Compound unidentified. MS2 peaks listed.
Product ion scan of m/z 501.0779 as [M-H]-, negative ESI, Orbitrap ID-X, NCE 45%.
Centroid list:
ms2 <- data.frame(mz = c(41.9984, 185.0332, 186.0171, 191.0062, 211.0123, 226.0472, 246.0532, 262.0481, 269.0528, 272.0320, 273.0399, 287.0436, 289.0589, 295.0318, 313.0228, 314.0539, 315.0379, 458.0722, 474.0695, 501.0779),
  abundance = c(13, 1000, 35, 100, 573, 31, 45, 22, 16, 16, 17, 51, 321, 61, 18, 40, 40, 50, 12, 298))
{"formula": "C24H12F6N4O2", "rdbe": "18", "smiles": "c1cc(C#N)c(C(F)(F)F)cc1NC(=O)c1cccc(C(=O)Nc2ccc(C#N)c(C(F)(F)F)c2)c1", "name": "DJ-V-159"}
